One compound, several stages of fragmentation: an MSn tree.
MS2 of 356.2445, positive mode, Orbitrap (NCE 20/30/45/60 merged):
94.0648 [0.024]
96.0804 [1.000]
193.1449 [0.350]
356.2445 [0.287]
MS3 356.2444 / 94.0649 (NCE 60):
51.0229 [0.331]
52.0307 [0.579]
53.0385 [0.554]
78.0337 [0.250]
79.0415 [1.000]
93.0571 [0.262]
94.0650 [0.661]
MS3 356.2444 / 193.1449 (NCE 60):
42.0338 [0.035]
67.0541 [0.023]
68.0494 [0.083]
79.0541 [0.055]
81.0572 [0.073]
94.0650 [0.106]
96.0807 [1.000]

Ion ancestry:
C20H30N5O+, minus C14H22N4O gives C6H8N+
C20H30N5O+, minus C10H13NO gives C10H17N4+
- Name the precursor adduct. [M+H]+
- Chemical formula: C20H29N5O
- SMILES: CCn1cnnc1C1CCN(CC(=O)N(c2ccccc2)C(C)C)CC1
